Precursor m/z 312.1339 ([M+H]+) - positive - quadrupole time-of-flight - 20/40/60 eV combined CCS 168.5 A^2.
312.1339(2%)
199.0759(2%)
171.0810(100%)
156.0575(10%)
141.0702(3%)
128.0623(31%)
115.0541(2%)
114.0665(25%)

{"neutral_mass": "311.1270", "candidate_formulas": "C9H21N5O5S (+0.9 ppm), C17H17N3O3 (-1.2 ppm), C13H21F3NO2P (+1.4 ppm); 36 CHNOPSFCl formulas within 10 ppm", "formula": "C17H17N3O3", "rdbe": "11", "smiles": "COc1ccc2cccc(CC(=O)NC(C)c3ncon3)c2c1", "name": "2-(7-methoxynaphthalen-1-yl)-N-[1-(1,2,4-oxadiazol-3-yl)ethyl]acetamide"}
